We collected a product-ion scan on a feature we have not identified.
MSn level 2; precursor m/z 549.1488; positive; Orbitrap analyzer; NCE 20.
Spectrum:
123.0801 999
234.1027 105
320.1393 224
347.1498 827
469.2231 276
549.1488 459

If [M+H]+ is correct, the neutral compound is 549.1488 - 1.0073 = 548.1415 Da.
Elemental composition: C28H29BrN4O3, -1.4 ppm, RDBE 16.
Fragment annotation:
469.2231 C28H29N4O3+, loss of hydrogen bromide (BrH)
320.1393 C19H18N3O2+, loss of C9H12BrNO
234.1027 C15H12N3+, loss of C13H18BrNO3
Candidate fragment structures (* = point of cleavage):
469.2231 *C1=C(NC(Cc2ccc(Nc3nccc4ccncc34)cc2)C(=O)OCC)C2(CCCCC2)C1=O
320.1393 *C(Cc1ccc(Nc2nccc3ccncc23)cc1)C(=O)OCC
234.1027 *Cc1ccc(Nc2nccc3ccncc23)cc1
Compound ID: Zaurategrast ethyl ester; molecular formula C28H29BrN4O3; SMILES CCOC(=O)C(Cc1ccc(Nc2nccc3ccncc23)cc1)NC1=C(Br)C(=O)C12CCCCC2
